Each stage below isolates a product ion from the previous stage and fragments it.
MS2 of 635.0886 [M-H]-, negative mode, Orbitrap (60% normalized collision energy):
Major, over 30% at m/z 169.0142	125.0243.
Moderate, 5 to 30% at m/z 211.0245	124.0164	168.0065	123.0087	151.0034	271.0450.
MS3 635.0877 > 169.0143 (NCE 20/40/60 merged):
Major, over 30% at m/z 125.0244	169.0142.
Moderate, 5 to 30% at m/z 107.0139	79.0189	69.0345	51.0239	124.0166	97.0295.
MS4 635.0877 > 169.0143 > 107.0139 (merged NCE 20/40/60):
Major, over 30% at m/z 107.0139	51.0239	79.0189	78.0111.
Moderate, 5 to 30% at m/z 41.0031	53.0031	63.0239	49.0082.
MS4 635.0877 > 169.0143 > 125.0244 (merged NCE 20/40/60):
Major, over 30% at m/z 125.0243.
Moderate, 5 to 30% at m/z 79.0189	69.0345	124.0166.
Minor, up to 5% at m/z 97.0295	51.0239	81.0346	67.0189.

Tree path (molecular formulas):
C27H23O18- -(C20H18O13)-> C7H5O5- -(CH2O3)-> C6H3O2-
C27H23O18- -(C20H18O13)-> C7H5O5- -(CO2)-> C6H5O3-
1. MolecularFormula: C27H24O18
2. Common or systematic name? 1,3,6-Tris-o-(3,4,5-trihydroxybenzoyl)hexopyranose
3. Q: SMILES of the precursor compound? O=C(OCC1OC(OC(=O)c2cc(O)c(O)c(O)c2)C(O)C(OC(=O)c2cc(O)c(O)c(O)c2)C1O)c1cc(O)c(O)c(O)c1
4. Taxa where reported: Euphorbia lunulata, Euphorbia fischeriana, among others
